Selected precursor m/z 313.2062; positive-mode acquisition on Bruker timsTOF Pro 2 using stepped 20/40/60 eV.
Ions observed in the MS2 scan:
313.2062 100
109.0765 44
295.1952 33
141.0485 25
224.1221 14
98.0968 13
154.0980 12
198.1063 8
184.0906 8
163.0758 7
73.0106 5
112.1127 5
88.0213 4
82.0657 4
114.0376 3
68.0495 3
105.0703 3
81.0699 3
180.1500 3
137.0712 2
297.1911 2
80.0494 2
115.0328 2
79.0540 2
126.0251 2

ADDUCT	[M+H]+
NEUTRAL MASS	312.1984
FRAGMENTS	295.1952 C15H27N4S+, 141.0485 C6H9N2S+, 109.0765 C6H9N2+
FORMULA	C15H28N4OS
SMILES	CC1CN(c2nc(C(C)(C)C)ns2)CCN1CC(C)(C)O
